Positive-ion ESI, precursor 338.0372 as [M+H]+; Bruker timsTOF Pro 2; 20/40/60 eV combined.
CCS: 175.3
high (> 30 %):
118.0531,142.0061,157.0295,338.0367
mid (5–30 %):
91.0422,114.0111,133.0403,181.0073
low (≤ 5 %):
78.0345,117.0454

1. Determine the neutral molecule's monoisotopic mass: 337.0288
2. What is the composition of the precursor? C14H13ClN3O3S+
3. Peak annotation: 181.0073 C7H5N2O2S+; 142.0061 C6H5ClNO+; 118.0531 C7H6N2+; 114.0111 C5H5ClN+; 91.0422 C6H5N+
4. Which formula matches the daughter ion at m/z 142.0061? C6H5ClNO+
5. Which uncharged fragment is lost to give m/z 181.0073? C7H8ClNO
6. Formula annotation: C14H12ClN3O3S
7. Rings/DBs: 10
8. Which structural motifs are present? methoxy, aniline nitrogen, sulfonamide, benzene ring, pyridine, aryl chloride
9. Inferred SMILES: COc1ccc(NS(=O)(=O)c2c[nH]c3ncccc23)cc1Cl
